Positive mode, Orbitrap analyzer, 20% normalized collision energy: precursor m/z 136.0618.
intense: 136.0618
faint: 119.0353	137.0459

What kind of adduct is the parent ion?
[M+H]+
Neutral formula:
C5H5N5
Precursor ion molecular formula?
C5H6N5+
